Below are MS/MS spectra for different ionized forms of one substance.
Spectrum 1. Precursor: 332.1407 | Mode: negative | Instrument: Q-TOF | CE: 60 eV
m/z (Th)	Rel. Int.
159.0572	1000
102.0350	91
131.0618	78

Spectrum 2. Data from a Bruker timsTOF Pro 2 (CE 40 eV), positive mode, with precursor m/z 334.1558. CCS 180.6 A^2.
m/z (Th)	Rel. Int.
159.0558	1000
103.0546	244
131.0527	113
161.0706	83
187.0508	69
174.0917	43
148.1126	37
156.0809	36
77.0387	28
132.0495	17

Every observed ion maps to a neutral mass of 333.1480 from 332.1407 as [M-H]-; 333.1485 from 334.1558 as [M+H]+.
formula: C20H19N3O2
fragments: from the [M+H]+ precursor, 187.0508 C10H7N2O2+; 174.0917 C11H12NO+; 161.0706 C9H9N2O+; 159.0558 C9H7N2O+; 103.0546 C8H7+
smiles: O=C(Cc1n[nH]c(=O)c2ccccc12)Nc1cccc2c1CCCC2
